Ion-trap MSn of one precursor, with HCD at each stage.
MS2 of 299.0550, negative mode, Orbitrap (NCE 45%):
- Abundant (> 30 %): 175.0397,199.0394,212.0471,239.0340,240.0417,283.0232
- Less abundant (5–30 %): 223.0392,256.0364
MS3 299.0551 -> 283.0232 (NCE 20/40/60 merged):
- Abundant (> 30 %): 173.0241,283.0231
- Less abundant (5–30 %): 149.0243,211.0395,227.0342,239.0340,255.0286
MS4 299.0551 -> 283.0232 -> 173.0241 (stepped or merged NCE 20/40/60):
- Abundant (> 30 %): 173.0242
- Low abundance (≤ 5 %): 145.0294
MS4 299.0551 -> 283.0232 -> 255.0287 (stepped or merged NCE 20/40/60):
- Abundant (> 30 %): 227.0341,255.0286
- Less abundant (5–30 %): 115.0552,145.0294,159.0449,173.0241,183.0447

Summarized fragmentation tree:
C16H11O6- -(CH4)-> C15H7O6- -(C5H2O3)-> C10H5O3-
C16H11O6- -(CH4)-> C15H7O6- -(CO)-> C14H7O5-
1. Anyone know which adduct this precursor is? [M-H]-
2. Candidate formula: C16H12O6
3. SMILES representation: COc1cc(O)cc2occ(-c3ccc(O)cc3O)c(=O)c12
4. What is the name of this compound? Barpisoflavone A
